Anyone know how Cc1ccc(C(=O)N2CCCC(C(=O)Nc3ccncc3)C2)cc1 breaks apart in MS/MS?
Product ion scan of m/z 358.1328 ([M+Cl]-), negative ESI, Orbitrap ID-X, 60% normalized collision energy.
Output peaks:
HIGH at m/z 93.0453 [C5H5N2-]; 160.0762 [C10H10NO-].
MID at m/z 41.9980 [CNO-]; 133.0652 [C9H9O-]; 135.0446.
LOW at m/z 91.0549 [C7H7-].
